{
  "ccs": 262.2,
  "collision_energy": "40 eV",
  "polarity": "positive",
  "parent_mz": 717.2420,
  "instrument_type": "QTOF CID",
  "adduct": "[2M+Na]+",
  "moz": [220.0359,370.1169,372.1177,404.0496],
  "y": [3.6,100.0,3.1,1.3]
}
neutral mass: 347.1270
formula: C20H17N3O3
precursor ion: C40H34N6NaO6+
fragments: 370.1169 C20H17N3NaO3+
